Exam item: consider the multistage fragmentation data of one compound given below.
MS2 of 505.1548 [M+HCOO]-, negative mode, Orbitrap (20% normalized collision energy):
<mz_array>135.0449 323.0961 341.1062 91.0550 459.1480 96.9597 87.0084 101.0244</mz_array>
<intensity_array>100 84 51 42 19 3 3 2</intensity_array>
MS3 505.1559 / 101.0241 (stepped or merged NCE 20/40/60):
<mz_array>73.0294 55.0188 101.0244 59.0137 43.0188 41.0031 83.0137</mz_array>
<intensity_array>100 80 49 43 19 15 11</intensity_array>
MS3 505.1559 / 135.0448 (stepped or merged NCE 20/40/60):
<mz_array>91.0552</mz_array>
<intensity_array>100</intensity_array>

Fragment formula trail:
C21H29O14-, minus C17H24O11 gives C4H5O3-
C21H29O14-, minus C13H22O12 gives C8H7O2-
Question: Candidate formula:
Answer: C20H28O12
Question: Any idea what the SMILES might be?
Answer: OC1C(COC(=O)Cc2ccccc2)OC(OC2OC(CO)C(O)C(O)C2O)C(O)C1O
